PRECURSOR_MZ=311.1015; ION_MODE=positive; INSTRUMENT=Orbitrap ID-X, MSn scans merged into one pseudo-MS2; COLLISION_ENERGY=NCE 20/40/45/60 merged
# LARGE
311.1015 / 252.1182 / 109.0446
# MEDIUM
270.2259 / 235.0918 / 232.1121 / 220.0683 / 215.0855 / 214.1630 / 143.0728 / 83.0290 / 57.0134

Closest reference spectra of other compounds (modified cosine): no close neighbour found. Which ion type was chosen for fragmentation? [M+H]+. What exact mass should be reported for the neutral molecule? 310.0940. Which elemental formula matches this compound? C18H15FN2S. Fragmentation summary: 252.1182 C17H15FN+; 235.0918 C17H12F+; 220.0683 C16H9F+; 143.0728 C10H9N+; 109.0446 C7H6F+. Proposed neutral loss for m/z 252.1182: CHNS. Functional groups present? benzene ring, aryl fluoride. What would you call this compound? 4-(4-fluorophenyl)-3,4,5,6-tetrahydrobenzo[h]quinazoline-2(1H)-thione. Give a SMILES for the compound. Fc1ccc(C2NC(=S)NC3=C2CCc2ccccc23)cc1.
